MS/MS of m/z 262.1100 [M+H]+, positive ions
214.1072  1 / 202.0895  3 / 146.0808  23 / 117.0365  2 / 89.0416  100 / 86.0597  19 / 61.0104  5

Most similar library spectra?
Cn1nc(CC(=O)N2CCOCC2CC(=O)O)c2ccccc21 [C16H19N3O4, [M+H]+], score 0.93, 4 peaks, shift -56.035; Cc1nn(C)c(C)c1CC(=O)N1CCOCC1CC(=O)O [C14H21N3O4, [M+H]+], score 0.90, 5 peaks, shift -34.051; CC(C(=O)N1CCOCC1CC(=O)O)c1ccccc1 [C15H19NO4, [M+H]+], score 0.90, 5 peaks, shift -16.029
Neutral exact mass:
261.1035
Possible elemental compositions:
C12H12FN5O (+0.5 ppm), C11H19NO4S (-2.9 ppm), C15H11N5 (+4.9 ppm); 7 CHNOPSFCl formulas within 5 ppm
Which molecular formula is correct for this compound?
C11H19NO4S
Best-matching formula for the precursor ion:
C11H20NO4S+
Exercise: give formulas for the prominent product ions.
146.0808 C6H12NO3+; 89.0416 C4H9S+; 86.0597 C4H8NO+; 61.0104 C2H5S+
Equivalents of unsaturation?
3
What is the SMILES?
CSCC(C)C(=O)N1CCOCC1CC(=O)O
Which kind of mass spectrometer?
Orbitrap ID-X
Energy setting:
NCE 30
